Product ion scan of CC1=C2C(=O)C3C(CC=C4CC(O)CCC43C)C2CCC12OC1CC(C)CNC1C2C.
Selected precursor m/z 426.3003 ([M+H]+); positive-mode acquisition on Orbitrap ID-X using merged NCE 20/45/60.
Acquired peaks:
Strong [> 30 %]	426.3005 [C27H40NO3+]
Medium [5–30 %]	67.0540 [C5H7+]	81.0696 [C6H9+]	84.0805 [C5H10N+]	85.0646 [C5H9O+]	105.0694 [C8H9+]	107.0851 [C8H11+]	109.1009 [C8H13+]	114.0912 [C6H12NO+]	121.1010 [C9H13+]	145.1010 [C11H13+]	149.0960 [C10H13O+]	313.2169 [C21H29O2+]
Weak [≤ 5 %]	55.0540 [C4H7+]	79.0540 [C6H7+]	93.0696 [C7H9+]	96.0808 [C6H10N+]	102.0911 [C5H12NO+]	119.0853 [C9H11+]	175.1119 [C12H15O+]
